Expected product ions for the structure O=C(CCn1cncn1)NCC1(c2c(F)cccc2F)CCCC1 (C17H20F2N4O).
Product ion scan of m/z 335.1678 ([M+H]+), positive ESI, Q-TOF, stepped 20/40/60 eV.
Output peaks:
MZ	72.0445	127.0358	153.0518	266.1358	335.1684
Abundance	22	88	25	58	100
ann	C3H6NO+	C7H5F2+	C9H7F2+	C15H18F2NO+	C17H21F2N4O+
